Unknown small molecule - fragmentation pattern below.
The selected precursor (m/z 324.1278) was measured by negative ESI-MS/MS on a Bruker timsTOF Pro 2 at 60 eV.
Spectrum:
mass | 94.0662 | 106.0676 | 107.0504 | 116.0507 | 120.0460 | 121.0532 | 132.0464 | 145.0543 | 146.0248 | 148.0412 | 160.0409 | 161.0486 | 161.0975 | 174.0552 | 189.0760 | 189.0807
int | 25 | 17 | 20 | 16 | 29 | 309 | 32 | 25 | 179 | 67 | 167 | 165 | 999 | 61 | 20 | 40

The [M-H]- assignment implies a neutral mass of 324.1278 + 1.0073 = 325.1351 Da.
Elemental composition C16H23NO4S (+0.9 ppm, RDBE 6), picked from 37 formulas within 10 ppm.
Assign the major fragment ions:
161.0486 C9H7NO2-, loss of C7H15O2S
160.0409 C9H6NO2-, loss of C7H16O2S
148.0412 C8H6NO2-, loss of C8H16O2S
146.0248 C8H4NO2-, loss of C8H18O2S
121.0532 C7H7NO-, loss of C9H15O3S
These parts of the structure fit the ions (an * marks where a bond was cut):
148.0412 *Oc1ccc(NC(*)=O)c(C)c1
146.0248 *Oc1ccc(NC(*)=O)c(C)c1
121.0532 *Nc1ccc(O*)cc1C
With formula C16H23NO4S, the structure that explains the spectrum is CC(C)C(SCC)C(=O)Nc1ccc(OCC(=O)O)cc1C.
WARNING: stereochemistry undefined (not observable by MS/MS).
